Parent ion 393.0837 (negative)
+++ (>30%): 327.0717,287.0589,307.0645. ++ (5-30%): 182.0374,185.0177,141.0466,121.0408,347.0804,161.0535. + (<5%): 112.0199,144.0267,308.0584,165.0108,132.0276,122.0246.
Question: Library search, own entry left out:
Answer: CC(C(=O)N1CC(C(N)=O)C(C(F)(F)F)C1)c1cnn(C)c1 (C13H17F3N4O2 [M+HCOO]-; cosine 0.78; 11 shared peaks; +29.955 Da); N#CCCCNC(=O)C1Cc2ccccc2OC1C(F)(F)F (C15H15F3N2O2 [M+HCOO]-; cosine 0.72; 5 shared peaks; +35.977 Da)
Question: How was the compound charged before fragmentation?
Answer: [M+HCOO]-
Question: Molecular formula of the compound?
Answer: C15H16ClF3N2O2
Question: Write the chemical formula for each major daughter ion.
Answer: 347.0804 C15H15ClF3N2O2-; 327.0717 C15H14ClF2N2O2-; 307.0645 C15H13ClFN2O2-; 287.0589 C15H12ClN2O2-; 182.0374 C9H9ClNO-; 161.0535 C6H7F2N2O-; 141.0466 C6H6FN2O-; 121.0408 C6H5N2O-
Question: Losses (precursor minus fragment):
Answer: CH2O2 (formic acid from the adduct) to 347.0804
Question: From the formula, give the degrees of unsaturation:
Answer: 7
Question: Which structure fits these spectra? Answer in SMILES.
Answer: Cc1cccc(CC(=O)N2CC(C(N)=O)C(C(F)(F)F)C2)c1Cl
Question: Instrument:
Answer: Bruker timsTOF Pro 2
Question: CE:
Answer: 20 eV
Question: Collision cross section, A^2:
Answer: 193.7
